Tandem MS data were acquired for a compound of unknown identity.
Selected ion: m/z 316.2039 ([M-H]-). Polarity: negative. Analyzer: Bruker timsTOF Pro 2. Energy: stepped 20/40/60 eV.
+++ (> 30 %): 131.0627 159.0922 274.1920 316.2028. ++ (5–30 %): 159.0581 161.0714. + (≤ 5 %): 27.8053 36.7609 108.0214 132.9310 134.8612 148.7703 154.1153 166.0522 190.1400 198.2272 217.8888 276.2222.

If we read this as [M-H]-, the neutral should be 316.2039 + 1.0073 = 317.2112 Da.
There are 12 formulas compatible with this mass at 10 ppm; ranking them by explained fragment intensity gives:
C18H27N3O2 +2.7 ppm, 88%
C15H28FN3O3 -0.9 ppm, 66%
C16H32NO3P -2.5 ppm, 64%
C17H32ClNO2 -3.1 ppm, 64%
C13H28ClN7 +5.4 ppm, 64%
Top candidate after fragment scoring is C18H27N3O2 at +2.7 ppm with RDBE 7.
MS2 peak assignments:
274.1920 C16H24N3O-, loss of ketene (C2H2O)
161.0714 C9H9N2O-, loss of C9H17NO
159.0922 C10H11N2-, loss of C8H15NO2
159.0581 C9H7N2O-, loss of C9H19NO
131.0627 C8H7N2-, loss of C10H19NO2
Result: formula C18H27N3O2, SMILES CC(=O)Nc1ccc(C)cc1NCC(=O)NC1CCC(C)CC1
